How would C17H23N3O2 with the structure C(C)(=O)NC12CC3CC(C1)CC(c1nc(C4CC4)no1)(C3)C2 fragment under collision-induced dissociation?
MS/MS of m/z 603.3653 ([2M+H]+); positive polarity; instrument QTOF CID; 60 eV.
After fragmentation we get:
HIGH (>30%):
150.128 [C10H16N+] 192.138 [C12H18NO+] 243.149 [C15H19N2O+] 302.187 [C17H24N3O2+]
MID (5-30%):
133.101 [C10H13+] 136.076 [C8H10NO+]
LOW (<5%):
161.096 [C11H13O+]
